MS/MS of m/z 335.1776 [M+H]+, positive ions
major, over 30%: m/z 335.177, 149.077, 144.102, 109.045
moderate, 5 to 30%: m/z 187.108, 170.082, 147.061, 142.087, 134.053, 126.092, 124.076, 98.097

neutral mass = 334.1693
formula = C18H23FN2O3
diagnostic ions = 109.045 = fluorobenzyl
rdbe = 8
smiles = CC1CN(C(=O)NC2CCCc3c(F)cccc32)CCC1C(=O)O
instrument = Bruker timsTOF Pro 2
collision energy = 20/40/60 eV combined
ccs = 179.3
